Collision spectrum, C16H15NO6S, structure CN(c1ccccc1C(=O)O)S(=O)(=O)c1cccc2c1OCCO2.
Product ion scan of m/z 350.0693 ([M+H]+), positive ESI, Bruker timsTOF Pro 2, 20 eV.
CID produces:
m/z 350.0693/2 C16H16NO6S+; 332.0589/32 C16H14NO5S+; 268.0971/28; 199.0064/17 C8H7O4S+; 151.0632/100 C8H9NO2+; 150.0551/3 C8H8NO2+; 135.0443/5 C8H7O2+; 134.0605/63 C8H8NO+; 133.0525/4 C8H7NO+; 132.0443/2 C8H6NO+; 105.0577/3 C7H7N+.
Collision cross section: 166.8
